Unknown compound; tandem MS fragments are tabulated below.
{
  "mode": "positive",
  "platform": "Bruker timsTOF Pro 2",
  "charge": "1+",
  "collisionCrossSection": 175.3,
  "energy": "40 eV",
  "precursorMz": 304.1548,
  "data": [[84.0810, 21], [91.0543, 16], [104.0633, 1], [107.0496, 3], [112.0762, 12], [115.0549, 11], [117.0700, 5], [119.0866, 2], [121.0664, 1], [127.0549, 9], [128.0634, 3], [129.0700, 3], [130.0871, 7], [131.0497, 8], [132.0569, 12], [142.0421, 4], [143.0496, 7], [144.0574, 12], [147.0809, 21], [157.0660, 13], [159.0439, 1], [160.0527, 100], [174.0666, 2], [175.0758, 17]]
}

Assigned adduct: [M+H]+. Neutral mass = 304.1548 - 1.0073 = 303.1475 Da.
How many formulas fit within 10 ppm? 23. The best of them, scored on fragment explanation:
C17H21NO4 +1.5 ppm, 99%
C11H22N5O3P +4.9 ppm, 72%
C10H18FN7O3 +6.6 ppm, 86%
C7H20ClF2N9 -7.6 ppm, 67%
Fragment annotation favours C17H21NO4, with a +1.5 ppm error and RDBE of 8.
What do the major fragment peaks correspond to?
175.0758 C11H11O2+, loss of C6H11NO2
160.0527 C10H8O2+, loss of C7H14NO2
147.0809 C10H11O+, loss of C7H11NO3
91.0543 C7H7+, loss of C10H15NO4; benzyl/tropylium
84.0810 C5H10N+, loss of C12H12O4
Cleavage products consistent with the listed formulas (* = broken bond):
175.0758 *C(=O)C1CC1c1cccc(OC)c1
160.0527 *Oc1cccc(C2CC2C(*)=O)c1
147.0809 *C1CC1c1cccc(OC)c1
84.0810 *N1CCC(*)(C)C1
The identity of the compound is COc1cccc(C2CC2C(=O)N2CCC(C)(C(=O)O)C2)c1, formula C17H21NO4.
